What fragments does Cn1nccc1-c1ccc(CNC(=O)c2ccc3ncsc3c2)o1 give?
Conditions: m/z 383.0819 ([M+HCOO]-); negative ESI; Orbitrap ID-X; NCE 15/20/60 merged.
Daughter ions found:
337.0762 100 C17H13N4O2S-
41.9980 17 CNO-
44.9976 15
134.0062 14 C7H4NS-
177.0118 9 C8H5N2OS-
174.0663 4 C9H8N3O-
147.0556 3 C8H7N2O-
